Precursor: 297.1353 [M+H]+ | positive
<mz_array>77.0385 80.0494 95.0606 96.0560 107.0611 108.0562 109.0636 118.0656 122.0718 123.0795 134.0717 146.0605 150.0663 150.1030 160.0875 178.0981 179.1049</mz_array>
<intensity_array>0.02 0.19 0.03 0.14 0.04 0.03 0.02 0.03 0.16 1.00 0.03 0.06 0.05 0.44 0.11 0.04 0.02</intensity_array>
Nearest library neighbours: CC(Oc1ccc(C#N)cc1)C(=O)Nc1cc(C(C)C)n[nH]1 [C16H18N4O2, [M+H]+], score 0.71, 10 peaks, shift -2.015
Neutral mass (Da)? 296.1273
Candidate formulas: C16H16N4O2 (+2.4 ppm), C14H21N2O3P (-3.2 ppm), C13H26ClO3P (-9.4 ppm); 29 CHNOPSFCl formulas within 10 ppm
Suggest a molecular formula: C16H16N4O2
Double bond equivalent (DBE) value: 11
Which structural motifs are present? amide; nitrile; benzene ring; pyrazole
What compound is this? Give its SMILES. C(#N)c1ccc(OC(C)C(=O)Nc2cc(C3CC3)n[nH]2)cc1
Instrument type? Bruker timsTOF Pro 2
Energy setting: 40 eV
CCS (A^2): 181.9
